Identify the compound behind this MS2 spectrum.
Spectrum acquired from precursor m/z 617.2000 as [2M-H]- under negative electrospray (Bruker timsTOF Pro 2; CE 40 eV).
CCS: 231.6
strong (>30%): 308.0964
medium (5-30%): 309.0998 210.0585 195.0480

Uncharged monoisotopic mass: 309.1035. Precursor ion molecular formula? C30H37N2O8S2-. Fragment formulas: 308.0964 C15H18NO4S-, 210.0585 C10H12NO2S-, 195.0480 C10H11O2S-. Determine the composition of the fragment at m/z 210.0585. C10H12NO2S-. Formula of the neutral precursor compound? C15H19NO4S. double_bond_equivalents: 7. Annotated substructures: carboxylic acid; sulfonamide; benzene ring. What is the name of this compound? 2-(5,6,7,8-tetrahydronaphthalene-2-sulfonamido)pent-4-enoic acid. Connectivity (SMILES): C=CCC(NS(=O)(=O)c1ccc2c(c1)CCCC2)C(=O)O.
